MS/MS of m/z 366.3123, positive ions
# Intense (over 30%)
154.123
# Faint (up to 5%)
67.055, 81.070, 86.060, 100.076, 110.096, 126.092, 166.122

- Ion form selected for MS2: [M+H]+
- From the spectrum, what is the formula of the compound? C21H39N3O2
- What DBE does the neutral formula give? 4
- Which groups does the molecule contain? amide, tertiary amine, piperidine, morpholine
- Proposed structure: CC1CC(C)CN(CC(C)NC(=O)CC2(N3CCOCC3)CCCC2)C1
- Instrument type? Bruker timsTOF Pro 2
- Which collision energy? 60 eV
- Collision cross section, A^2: 192.3
